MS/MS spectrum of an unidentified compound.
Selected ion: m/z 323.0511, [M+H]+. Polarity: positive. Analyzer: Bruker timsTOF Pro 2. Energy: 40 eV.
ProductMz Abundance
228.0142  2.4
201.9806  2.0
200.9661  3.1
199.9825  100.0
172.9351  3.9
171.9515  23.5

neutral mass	322.0429
precursor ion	C13H16BrN4O+
fragments	200.9661 C6H6BrN2O+; 199.9825 C6H7BrN3+; 172.9351 C4H2BrN2O+
formula	C13H15BrN4O
rdbe	8
groups	amide; pyridine; pyrazole; aryl bromide
smiles	CCN(C(=O)c1nn(CC)cc1Br)c1ccncc1
